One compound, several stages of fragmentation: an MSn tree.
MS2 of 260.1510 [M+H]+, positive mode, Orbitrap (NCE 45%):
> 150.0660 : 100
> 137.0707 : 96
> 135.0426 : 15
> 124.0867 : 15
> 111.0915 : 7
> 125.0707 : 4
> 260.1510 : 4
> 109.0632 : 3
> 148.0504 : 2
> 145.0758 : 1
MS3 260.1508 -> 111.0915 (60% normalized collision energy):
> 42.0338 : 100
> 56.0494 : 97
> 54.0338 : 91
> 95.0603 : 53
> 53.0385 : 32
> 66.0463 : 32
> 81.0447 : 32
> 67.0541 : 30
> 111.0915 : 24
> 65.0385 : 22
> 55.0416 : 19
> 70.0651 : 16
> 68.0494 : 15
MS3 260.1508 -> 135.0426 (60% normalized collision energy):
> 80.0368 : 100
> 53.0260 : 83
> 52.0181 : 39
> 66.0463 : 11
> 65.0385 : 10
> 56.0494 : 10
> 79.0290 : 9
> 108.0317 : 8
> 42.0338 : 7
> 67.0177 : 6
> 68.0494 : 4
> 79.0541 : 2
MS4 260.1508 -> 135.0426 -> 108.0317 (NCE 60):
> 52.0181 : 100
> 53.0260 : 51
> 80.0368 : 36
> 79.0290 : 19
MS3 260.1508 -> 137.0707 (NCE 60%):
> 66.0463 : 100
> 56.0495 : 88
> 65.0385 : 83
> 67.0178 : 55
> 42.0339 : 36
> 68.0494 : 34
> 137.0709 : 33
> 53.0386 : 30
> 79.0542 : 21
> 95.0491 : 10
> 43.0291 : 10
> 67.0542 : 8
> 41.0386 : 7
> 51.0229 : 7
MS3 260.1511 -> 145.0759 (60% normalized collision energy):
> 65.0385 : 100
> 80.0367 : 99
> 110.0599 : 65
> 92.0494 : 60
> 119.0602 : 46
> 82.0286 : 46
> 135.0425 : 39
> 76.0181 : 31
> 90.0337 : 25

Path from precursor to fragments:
C13H18N5O+ -(C7H7N3O)-> C6H11N2+
C13H18N5O+ -(C7H13N2)-> C6H5N3O+ -(CHN)-> C5H4N2O+
C13H18N5O+ -(C6H9N3)-> C7H9N2O+
Formula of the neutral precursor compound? C13H17N5O. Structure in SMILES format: CNc1ccc(NC(=O)c2c(C)nn(C)c2C)cn1.
